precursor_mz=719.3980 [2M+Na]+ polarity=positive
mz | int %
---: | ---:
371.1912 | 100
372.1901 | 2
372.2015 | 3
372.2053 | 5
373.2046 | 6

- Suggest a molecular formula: C19H28N2O4
- Sum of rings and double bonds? 7
- Which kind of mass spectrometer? Bruker timsTOF Pro 2
- CE: 60 eV
- Collision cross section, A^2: 287.1
